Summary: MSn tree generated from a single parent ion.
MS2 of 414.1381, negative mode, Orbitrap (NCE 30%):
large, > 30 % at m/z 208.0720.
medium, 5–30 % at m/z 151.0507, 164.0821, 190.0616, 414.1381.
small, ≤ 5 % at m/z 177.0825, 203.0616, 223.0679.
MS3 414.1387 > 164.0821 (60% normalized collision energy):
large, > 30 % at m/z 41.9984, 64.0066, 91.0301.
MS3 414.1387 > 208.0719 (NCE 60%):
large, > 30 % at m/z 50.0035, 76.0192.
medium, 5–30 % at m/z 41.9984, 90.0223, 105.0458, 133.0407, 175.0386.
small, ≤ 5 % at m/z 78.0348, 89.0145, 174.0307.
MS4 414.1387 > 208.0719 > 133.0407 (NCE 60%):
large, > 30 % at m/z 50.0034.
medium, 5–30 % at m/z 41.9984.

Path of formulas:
C20H18F2N5O3- -(C12H8F2N2O2)-> C8H10N3O-
Question: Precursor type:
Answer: [M-H]-
Question: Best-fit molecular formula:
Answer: C20H19F2N5O3
Question: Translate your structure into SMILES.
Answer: c1(N2CCC(NC(=O)c3cnc4c(c3)c(=O)n(C)c(=O)n4C)C2)ccc(F)cc1F
